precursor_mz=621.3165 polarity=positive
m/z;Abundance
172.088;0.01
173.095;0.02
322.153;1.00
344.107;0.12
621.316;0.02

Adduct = [2M+Na]+
Formula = C17H21N3O2
Fragments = 322.153 C17H21N3NaO2+
Smiles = CN(C)c1ccccc1N(C)C(=O)c1coc(CC2CC2)n1
Name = 2-(cyclopropylmethyl)-N-[2-(dimethylamino)phenyl]-N-methyl-1,3-oxazole-4-carboxamide
Instrument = Bruker timsTOF Pro 2
Collision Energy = 20/40/60 eV combined
Ccs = 249.7
